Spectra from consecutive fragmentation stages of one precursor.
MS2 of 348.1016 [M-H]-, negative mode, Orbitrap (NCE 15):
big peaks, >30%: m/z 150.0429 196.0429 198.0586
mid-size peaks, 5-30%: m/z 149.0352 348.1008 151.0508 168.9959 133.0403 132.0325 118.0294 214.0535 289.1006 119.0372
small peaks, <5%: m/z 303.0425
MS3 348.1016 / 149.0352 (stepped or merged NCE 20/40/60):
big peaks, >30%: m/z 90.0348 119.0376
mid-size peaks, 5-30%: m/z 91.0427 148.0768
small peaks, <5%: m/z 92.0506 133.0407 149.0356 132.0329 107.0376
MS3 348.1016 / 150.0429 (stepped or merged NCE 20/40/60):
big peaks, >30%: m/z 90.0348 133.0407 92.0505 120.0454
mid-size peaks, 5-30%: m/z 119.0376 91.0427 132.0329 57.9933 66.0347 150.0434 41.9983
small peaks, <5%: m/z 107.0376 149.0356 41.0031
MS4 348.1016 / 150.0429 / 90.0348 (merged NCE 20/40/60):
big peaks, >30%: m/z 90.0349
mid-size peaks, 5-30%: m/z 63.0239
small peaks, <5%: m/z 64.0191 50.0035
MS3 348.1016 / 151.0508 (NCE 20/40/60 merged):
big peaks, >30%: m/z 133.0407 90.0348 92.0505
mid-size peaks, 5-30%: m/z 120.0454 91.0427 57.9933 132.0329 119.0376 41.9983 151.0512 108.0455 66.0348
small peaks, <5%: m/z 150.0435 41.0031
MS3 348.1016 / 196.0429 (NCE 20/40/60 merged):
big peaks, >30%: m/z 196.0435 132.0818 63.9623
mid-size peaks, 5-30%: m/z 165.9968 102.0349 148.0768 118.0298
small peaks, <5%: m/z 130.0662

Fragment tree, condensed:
C16H18N3O4S-, minus C9H13NO2S gives C7H5N2O2-
C16H18N3O4S-, minus C9H12NO2S gives C7H6N2O2-, minus CH2NO2 gives C6H4N-
C16H18N3O4S-, minus C9H11NO2S gives C7H7N2O2-
C16H18N3O4S-, minus C7H8N2O2 gives C9H10NO2S-
Which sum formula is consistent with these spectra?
C16H19N3O4S
Enter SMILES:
C(c1ccc(S(=O)(=O)n2ccc(C=CC(=O)NO)c2)cc1)N(C)C
Name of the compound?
Resminostat
